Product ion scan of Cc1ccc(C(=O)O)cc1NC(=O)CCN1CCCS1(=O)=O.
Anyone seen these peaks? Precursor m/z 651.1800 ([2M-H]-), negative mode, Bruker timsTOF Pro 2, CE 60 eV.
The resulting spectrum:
large [30-100%]: 120.012
medium [5-30%]: 91.981; 148.044; 160.077; 233.094; 281.097
small [0-5%]: 90.986; 106.067; 176.036; 189.103
CCS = 241.7
